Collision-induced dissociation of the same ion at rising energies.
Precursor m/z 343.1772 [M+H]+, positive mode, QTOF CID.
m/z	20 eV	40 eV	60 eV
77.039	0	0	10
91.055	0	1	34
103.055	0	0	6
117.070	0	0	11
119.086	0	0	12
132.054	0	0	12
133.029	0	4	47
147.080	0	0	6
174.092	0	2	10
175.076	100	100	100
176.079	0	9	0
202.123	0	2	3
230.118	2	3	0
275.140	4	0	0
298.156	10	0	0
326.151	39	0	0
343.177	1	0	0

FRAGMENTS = 326.151 C18H20N3O3+; 175.076 C11H11O2+; 174.092 C11H12NO+; 133.029 C8H5O2+; 119.086 C9H11+; 117.070 C9H9+; 91.055 C7H7+
FORMULA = C18H22N4O3
SMILES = CC1(C)Cc2cc(C(=O)NC(C)(Cn3cccn3)C(N)=O)ccc2O1
